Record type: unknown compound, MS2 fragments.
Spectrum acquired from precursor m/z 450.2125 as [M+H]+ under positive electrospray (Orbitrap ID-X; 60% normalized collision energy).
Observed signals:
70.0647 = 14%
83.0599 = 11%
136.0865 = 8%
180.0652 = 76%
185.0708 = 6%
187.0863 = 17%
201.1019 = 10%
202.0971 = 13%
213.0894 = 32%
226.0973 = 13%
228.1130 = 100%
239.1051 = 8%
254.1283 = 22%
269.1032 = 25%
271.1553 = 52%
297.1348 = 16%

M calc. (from [M+H]+): 450.2125 - 1.0073 = 449.2052 Da
Candidates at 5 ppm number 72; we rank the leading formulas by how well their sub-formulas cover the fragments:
C18H28N9O3P -0.1 ppm, 100%
C19H28ClN9O2 -0.5 ppm, 100%
C24H27N5O4 -2.4 ppm, 100%
Result: C24H27N5O4 (-2.4 ppm, RDBE 14). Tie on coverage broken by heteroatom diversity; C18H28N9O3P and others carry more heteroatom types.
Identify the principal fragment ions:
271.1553 C15H19N4O+, loss of C9H9NO3
269.1032 C14H13N4O2+, loss of C10H15NO2
228.1130 C13H14N3O+, loss of C11H14N2O3
213.0894 C12H11N3O+, loss of C12H17N2O3
180.0652 C9H10NO3+, loss of C15H18N4O
Observed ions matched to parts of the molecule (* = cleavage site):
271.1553 *N1CCN(c2ccc(-c3ccc(OC)cc3)nn2)CC1
180.0652 *C(=O)Nc1cc(OC)cc(OC)c1
The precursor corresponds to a C24H27N5O4 species with structure C1CN(c2ccc(-c3ccc(OC)cc3)nn2)CCN1C(=O)Nc1cc(OC)cc(OC)c1.
